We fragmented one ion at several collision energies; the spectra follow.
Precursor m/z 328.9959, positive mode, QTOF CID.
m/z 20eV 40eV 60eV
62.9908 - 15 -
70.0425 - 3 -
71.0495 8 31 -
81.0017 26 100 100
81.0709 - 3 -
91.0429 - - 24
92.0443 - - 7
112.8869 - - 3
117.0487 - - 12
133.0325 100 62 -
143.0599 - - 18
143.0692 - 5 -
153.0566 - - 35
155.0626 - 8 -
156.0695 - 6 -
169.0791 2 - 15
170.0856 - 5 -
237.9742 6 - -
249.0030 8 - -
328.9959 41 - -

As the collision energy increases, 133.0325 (C5H9O2S+) gives way to 81.0017 (CH5O2S+) as the dominant ion.
Adduct: [M+H]+
Formula: C12H13BrN2O2S
Smiles: CS(=O)(=O)C1(CNc2ccc(Br)cc2C#N)CC1
